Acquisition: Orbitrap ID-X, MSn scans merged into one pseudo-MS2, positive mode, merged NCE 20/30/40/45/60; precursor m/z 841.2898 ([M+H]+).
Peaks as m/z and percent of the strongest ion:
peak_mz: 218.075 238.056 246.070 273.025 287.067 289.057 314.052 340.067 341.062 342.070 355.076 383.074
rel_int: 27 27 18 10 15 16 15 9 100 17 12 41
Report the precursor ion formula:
C42H46ClN8O7S+
Identify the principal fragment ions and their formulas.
246.070 C12H12N3OS+; 218.075 C11H12N3S+
The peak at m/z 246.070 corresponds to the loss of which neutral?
C30H34ClN5O6
Formula:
C42H45ClN8O7S
Contained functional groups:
amide, imide, benzene ring, thiophene, aryl chloride, long alkyl chain
Putative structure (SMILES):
Cc1sc2c(c1C)C(c1ccc(Cl)cc1)=NC(CC(=O)NCCCCCCCCNC(=O)COc1cccc3c1C(=O)N(C1CCC(=O)NC1=O)C3=O)c1nnc(C)n1-2
Which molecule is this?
dBET6
